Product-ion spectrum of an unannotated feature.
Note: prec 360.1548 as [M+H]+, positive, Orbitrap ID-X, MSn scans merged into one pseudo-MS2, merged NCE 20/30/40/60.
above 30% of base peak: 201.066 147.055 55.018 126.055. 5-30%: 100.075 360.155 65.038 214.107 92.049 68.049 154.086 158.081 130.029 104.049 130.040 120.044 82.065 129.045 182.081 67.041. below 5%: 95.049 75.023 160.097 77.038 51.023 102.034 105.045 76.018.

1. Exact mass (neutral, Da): 359.1481
2. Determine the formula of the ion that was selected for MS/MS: C18H22N3O5+
3. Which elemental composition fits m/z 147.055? C8H7N2O+
4. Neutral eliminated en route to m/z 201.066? C7H13NO3
5. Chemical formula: C18H21N3O5
6. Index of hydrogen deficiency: 10
7. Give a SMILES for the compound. COC(=O)C1CC(OC)CN1C(=O)CCn1cnc2ccccc2c1=O
